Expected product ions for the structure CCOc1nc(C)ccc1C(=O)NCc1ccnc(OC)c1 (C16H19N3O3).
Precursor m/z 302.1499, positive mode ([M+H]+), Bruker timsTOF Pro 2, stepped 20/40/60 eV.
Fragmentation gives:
mz,intensity,formula
80.050,7,C5H6N+
95.061,8,C5H7N2+
108.045,9,C6H6NO+
110.060,6,C6H8NO+
123.056,27,C6H7N2O+
136.040,53,C7H6NO2+
137.072,7,C7H9N2O+
138.079,14,C7H10N2O+
139.087,15,C7H11N2O+
164.071,18,C9H10NO2+
197.074,4,
213.090,4,
241.085,12,
274.119,10,C14H16N3O3+
302.151,100,C16H20N3O3+
